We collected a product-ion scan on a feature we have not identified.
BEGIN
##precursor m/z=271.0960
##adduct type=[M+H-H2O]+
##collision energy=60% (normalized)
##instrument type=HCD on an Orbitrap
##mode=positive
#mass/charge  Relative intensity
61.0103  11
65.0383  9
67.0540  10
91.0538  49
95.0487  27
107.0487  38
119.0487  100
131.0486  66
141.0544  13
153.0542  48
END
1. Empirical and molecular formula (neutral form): C16H16O5
2. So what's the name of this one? Loureirin D
3. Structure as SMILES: COc1cc(O)cc(O)c1CCC(=O)c1ccc(O)cc1
